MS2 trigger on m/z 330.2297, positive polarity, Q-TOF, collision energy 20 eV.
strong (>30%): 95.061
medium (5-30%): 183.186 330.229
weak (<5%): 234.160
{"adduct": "[M+H]+", "neutral_mass": "329.2216", "formula": "C18H27N5O", "smiles": "Cn1cc(CN2CCCN(C(=O)C3(C#N)CCCCC3)CC2)cn1"}
